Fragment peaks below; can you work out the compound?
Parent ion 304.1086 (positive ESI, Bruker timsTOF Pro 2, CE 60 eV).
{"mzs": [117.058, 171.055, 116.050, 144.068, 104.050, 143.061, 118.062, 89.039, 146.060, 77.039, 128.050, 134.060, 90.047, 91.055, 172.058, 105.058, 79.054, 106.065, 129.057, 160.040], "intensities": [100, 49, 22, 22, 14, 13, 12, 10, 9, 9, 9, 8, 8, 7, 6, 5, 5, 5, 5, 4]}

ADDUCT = [M+H]+
FORMULA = C18H13N3O2
RDBE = 14
GROUPS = amide, benzene ring, pyridine, furan
SMILES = Cc1ccc2oc(C(=O)Nc3cccc4cnccc34)cc2n1
